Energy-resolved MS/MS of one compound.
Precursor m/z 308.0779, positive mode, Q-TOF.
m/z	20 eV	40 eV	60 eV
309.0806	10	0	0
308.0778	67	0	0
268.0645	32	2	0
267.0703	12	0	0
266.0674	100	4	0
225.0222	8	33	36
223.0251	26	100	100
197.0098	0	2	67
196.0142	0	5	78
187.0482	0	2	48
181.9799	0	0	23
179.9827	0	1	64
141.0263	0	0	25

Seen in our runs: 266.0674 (C10H12ClF3N3+) tops the low-energy scan, 223.0251 (C8H7ClF3N2+) tops the high-energy scan.
ADDUCT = [M+H]+
FRAGMENTS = 266.0674 C10H12ClF3N3+, 223.0251 C8H7ClF3N2+, 197.0098 C6H5ClF3N2+, 187.0482 C8H6F3N2+, 179.9827 C6H2ClF3N+, 141.0263 C6H3F2N2+
FORMULA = C12H13ClF3N3O
SMILES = CC(=O)N1CCN(c2ncc(C(F)(F)F)cc2Cl)CC1
